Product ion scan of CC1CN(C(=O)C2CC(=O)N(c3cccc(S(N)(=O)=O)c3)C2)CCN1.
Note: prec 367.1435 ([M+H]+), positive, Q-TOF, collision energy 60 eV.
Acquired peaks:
# MAJOR, >30%
188.072 [C11H10NO2+]	185.040	159.068	158.061 [C10H8NO+]	130.066 [C9H8N+]
# MODERATE, 5-30%
183.114 [C9H15N2O2+]	160.076 [C10H10NO+]	142.068	132.081 [C9H10N+]	126.057	105.059	104.050 [C7H6N+]	101.109 [C5H13N2+]	99.092 [C5H11N2+]	98.061 [C5H8NO+]	91.056
